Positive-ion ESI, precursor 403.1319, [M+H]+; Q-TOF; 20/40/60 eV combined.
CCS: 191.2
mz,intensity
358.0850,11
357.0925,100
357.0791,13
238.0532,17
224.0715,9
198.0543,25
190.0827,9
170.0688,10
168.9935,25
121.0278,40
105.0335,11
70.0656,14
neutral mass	402.1249
candidate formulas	C23H19ClN4O (-0.3 ppm), C20H22N2O5S (-0.8 ppm), C10H23ClF4N6O2S (+4.6 ppm), C17H24Cl2N4O3 (+5.2 ppm); 176 CHNOPSFCl formulas within 10 ppm
formula	C20H22N2O5S
precursor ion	C20H23N2O5S+
groups	ester, amide, sulfonamide, benzene ring, pyrrolidine
smiles	CCOC(=O)c1ccc(NC(=O)c2cccc(S(=O)(=O)N3CCCC3)c2)cc1
